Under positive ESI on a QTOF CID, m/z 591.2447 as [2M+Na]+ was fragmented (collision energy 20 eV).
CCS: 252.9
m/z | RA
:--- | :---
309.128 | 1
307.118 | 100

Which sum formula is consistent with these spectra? C15H16N4O2.
